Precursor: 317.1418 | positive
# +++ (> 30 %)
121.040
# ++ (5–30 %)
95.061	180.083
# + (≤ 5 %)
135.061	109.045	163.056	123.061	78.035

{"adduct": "[M+H]+", "formula": "C16H17FN4O2", "fragments": "180.083 C10H11FNO+, 135.061 C9H8F+, 121.040 C6H5N2O+, 109.045 C7H6F+", "smiles": "NC(=O)C(CNC(=O)Nc1ccncc1)Cc1ccc(F)cc1", "instrument": "Bruker timsTOF Pro 2", "collision_energy": "40 eV", "ccs": "178.5"}
